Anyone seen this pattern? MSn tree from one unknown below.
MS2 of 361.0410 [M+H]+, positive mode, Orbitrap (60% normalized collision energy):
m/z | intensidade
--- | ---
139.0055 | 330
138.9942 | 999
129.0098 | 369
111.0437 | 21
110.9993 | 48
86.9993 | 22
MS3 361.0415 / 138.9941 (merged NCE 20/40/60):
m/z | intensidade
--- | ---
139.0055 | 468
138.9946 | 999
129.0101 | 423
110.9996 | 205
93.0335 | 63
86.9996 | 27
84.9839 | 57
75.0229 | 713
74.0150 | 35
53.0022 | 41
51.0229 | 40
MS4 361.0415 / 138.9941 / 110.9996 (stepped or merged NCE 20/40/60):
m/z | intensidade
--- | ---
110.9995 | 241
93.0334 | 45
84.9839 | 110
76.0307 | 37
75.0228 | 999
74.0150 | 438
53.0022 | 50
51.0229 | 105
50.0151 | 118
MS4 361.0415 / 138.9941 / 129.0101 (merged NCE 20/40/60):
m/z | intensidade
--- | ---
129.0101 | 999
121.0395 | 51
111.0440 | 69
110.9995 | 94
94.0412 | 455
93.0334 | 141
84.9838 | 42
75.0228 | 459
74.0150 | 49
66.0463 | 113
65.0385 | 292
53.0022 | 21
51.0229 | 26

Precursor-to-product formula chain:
C17H14ClN2O3S+, minus C10H10N2O2S gives C7H4ClO+, minus CO gives C6H4Cl+
FORMULA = C17H13ClN2O3S
SMILES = CSc1nc2cc3c(cc2n1C(=O)c1cccc(Cl)c1)OCCO3
